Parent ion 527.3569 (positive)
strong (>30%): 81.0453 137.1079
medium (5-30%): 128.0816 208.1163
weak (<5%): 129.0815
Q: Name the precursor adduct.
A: [2M+H]+
Q: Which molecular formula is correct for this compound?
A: C13H21N5O
Q: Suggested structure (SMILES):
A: CCCc1nnc(NCc2cnn(C(C)(C)C)c2)o1
Q: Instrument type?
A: Bruker timsTOF Pro 2
Q: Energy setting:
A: 60 eV
Q: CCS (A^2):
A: 241.0
